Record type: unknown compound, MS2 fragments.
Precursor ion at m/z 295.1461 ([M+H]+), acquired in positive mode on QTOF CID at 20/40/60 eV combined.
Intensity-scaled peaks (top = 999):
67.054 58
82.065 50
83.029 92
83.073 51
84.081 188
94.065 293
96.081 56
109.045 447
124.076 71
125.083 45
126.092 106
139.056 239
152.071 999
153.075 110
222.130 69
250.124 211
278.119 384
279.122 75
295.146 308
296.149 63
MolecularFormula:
C15H19FN2O3
Groups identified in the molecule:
amide; benzene ring; piperidine; aryl fluoride
Structural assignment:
Cc1ccc(F)cc1OCC(=O)N1CCCC(C(N)=O)C1
